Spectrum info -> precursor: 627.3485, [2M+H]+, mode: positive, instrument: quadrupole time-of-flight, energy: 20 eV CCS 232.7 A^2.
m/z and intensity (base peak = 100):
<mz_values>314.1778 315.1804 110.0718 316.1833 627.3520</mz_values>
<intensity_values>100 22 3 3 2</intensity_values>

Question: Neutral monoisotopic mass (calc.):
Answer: 313.1703
Question: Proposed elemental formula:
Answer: C17H20FN5
Question: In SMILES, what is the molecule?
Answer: CC(C)C(NCc1cc(C#N)ccc1F)c1nnc2n1CCC2
